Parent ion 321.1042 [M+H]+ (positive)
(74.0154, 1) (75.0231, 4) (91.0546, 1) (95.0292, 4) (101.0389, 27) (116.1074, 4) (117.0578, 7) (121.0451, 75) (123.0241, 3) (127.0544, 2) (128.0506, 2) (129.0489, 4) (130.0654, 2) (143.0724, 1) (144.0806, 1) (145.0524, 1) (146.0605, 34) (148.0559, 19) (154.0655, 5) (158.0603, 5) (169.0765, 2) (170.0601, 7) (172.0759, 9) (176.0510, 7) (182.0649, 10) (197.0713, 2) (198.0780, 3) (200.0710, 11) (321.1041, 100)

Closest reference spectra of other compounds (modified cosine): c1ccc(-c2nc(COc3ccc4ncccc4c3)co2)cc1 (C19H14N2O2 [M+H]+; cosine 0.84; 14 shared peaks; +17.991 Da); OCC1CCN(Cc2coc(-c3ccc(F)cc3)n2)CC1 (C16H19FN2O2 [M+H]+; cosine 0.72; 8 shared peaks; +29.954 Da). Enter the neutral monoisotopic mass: 320.0961. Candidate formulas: C14H16F4N2S (-0.3 ppm), C19H13FN2O2 (+2.6 ppm), C11H14F6N2O2 (+3.1 ppm), C10H20Cl2F2N4O (-4.1 ppm), C13H15F3N2O4 (-4.6 ppm); 71 CHNOPSFCl formulas within 10 ppm. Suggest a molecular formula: C19H13FN2O2. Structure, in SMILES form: Fc1cccc(-c2nc(COc3ccc4ncccc4c3)co2)c1. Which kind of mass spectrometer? Bruker timsTOF Pro 2. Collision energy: 20/40/60 eV combined. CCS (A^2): 176.6.
